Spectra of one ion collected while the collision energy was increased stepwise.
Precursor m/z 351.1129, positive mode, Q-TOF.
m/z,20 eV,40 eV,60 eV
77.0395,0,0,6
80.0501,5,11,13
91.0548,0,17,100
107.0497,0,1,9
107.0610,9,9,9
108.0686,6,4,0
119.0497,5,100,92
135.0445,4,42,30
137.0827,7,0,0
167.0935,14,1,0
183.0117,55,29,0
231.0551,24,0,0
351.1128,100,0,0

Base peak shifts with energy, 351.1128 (C15H19N4O4S+) first, then 91.0548 (C7H7+) at the top of the ramp.
Q: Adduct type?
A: [M+H]+
Q: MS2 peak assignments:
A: 183.0117 C8H7O3S+; 167.0935 C7H11N4O+; 119.0497 C8H7O+; 91.0548 C7H7+; 80.0501 C5H6N+
Q: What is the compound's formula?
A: C15H18N4O4S
Q: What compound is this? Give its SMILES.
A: COC1CN(S(=O)(=O)c2ccc3c(c2)CCO3)CC1c1c[nH]nn1
